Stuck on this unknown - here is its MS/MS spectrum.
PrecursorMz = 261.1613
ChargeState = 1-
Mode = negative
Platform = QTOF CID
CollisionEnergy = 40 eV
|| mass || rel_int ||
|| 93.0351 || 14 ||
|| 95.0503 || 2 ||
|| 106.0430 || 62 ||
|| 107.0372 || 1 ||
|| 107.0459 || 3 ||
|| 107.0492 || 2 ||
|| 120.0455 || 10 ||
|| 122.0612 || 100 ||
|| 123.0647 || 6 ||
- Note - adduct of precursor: [M-H]-
- Neutral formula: C15H22N2O2
- Key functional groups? phenol; urea; benzene ring
- Translate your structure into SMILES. CC(C)C1(CNC(=O)NCc2cccc(O)c2)CC1
- Which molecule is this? 1-[(3-hydroxyphenyl)methyl]-3-{[1-(propan-2-yl)cyclopropyl]methyl}urea
